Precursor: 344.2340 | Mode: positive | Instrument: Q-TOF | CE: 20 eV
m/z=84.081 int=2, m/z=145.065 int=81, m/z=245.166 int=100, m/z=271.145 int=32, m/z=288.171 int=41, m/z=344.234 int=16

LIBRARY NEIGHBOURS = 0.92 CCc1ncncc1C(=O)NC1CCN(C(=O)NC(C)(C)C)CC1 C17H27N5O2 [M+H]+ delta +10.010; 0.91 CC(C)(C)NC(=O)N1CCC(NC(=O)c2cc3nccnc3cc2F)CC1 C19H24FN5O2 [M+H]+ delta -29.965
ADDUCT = [M+H]+
NEUTRAL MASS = 343.2260
CANDIDATE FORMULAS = C20H29N3O2 (+2.2 ppm), C18H34NO3P (-2.6 ppm), C10H30FN9OS (-3.2 ppm), C19H34ClNO2 (-3.2 ppm); 21 CHNOPSFCl formulas within 10 ppm
FORMULA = C20H29N3O2
FRAGMENTS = 288.171 C16H22N3O2+; 271.145 C16H19N2O2+; 245.166 C15H21N2O+; 145.065 C10H9O+
NEUTRAL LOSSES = C4H8 (butene) to 288.171
SMILES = CC(C)(C)NC(=O)N1CCC(NC(=O)c2ccc3c(c2)CCC3)CC1
NAME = N-tert-butyl-4-(2,3-dihydro-1H-indene-5-amido)piperidine-1-carboxamide
